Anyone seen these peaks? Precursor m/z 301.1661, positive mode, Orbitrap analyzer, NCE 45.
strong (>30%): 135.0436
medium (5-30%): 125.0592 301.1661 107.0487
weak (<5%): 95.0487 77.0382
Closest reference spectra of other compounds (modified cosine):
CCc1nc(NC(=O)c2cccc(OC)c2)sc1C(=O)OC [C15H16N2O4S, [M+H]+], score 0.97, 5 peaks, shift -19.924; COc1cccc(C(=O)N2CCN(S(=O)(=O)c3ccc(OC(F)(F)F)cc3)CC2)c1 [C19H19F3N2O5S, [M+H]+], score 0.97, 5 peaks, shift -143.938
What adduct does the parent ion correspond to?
[M+H]+
Provide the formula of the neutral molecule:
C16H20N4O2
Determine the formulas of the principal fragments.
135.0436 C8H7O2+; 107.0487 C7H7O+
Present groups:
amide; methoxy; benzene ring
Which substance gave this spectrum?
7-(3-METHOXYBENZOYL)-3-(PROPAN-2-YL)-5H,6H,7H,8H-[1,2,4]TRIAZOLO[4,3-A]PYRAZINE
Structure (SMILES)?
COc1cccc(C(=O)N2CCn3c(nnc3C(C)C)C2)c1
